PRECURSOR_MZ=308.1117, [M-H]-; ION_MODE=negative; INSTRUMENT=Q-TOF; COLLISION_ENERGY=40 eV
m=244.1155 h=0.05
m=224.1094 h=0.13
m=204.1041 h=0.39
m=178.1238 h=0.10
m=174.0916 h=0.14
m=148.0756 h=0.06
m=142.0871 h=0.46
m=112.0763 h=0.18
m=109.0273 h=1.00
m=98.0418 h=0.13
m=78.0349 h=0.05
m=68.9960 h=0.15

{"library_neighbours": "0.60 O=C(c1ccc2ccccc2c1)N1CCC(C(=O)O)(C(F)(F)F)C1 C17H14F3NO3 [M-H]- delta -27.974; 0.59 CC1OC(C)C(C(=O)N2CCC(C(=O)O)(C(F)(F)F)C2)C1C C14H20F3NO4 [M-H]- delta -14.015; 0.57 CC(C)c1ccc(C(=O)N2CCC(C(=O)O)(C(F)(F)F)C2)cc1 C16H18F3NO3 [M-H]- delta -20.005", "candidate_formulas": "C13H18F3NO4 (+0.6 ppm), C10H19F4NO5 (-3.1 ppm), C10H18F2N5O2P (+7.6 ppm); 32 CHNOPSFCl formulas within 10 ppm", "formula": "C13H18F3NO4", "fragments": "174.0916 C11H12NO-; 142.0871 C7H12NO2-; 112.0763 C6H10NO-; 109.0273 C4H4F3-; 68.9960 CF3-", "groups": "carboxylic acid; amide; pyrrolidine; trifluoromethyl", "smiles": "CC1(C(=O)N2CCC(C(=O)O)(C(F)(F)F)C2)CCCOC1"}
